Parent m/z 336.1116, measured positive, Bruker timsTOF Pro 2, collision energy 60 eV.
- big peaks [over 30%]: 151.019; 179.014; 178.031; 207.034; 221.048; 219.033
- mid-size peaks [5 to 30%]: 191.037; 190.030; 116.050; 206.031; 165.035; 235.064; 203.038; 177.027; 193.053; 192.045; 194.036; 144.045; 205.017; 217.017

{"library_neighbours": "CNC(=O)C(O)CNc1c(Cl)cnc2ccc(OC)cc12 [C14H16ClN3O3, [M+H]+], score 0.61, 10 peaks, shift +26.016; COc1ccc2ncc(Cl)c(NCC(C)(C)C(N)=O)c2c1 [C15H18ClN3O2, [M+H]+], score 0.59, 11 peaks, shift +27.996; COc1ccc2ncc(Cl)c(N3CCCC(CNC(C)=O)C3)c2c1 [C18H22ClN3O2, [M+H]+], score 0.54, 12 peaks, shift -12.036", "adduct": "[M+H]+", "candidate_formulas": "C9H18ClN9OS (-0.1 ppm), C16H18ClN3O3 (+2.0 ppm), C11H18FN5O4S (-6.1 ppm), C10H23Cl2N3O5 (+8.5 ppm); 73 CHNOPSFCl formulas within 10 ppm", "formula": "C16H18ClN3O3", "fragments": "221.048 C11H10ClN2O+, 219.033 C11H8ClN2O+, 207.034 C10H8ClN2O+", "smiles": "CNC(=O)C1CN(c2c(Cl)cnc3ccc(OC)cc23)CCO1"}
